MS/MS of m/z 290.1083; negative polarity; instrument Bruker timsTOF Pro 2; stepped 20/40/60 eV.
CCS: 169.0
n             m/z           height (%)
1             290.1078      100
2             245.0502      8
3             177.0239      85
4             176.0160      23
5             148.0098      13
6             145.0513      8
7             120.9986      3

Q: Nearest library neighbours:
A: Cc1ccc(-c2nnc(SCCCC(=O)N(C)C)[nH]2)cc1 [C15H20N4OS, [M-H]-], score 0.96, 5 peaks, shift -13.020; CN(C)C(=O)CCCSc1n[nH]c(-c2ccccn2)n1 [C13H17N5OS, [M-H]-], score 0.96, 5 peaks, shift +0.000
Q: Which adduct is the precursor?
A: [M-H]-
Q: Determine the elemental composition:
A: C13H17N5OS
Q: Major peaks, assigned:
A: 245.0502 C11H9N4OS-; 177.0239 C7H5N4S-; 145.0513 C7H5N4-
Q: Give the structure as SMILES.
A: CN(C)C(=O)CCCSc1n[nH]c(-c2cccnc2)n1
